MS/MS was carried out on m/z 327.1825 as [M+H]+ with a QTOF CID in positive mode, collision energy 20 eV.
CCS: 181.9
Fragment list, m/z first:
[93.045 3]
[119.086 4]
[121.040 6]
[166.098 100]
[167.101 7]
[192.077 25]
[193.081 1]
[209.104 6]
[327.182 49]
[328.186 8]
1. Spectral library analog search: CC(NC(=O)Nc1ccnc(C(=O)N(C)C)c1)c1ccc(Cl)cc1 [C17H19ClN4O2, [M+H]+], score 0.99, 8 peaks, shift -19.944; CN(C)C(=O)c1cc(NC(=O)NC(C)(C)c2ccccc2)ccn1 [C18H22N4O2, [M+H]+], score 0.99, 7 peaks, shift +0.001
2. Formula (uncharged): C18H22N4O2
3. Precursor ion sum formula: C18H23N4O2+
4. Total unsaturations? 10
5. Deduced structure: c1cc(C)ccc1C(C)NC(=O)Nc1ccnc(C(=O)N(C)C)c1
